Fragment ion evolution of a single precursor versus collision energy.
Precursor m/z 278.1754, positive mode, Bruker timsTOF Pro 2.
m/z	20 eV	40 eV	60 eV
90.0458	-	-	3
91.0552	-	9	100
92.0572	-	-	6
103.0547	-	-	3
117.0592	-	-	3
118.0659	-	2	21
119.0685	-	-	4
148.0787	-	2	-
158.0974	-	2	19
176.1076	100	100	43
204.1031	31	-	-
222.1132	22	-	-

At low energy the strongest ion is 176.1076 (C11H14NO+), but at high energy 91.0552 (C7H7+) outgrows it.
1. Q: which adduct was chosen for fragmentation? [M+H]+
2. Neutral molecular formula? C16H23NO3
3. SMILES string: CC(C)(C)OC(C(=O)N1CCC(O)C1)c1ccccc1
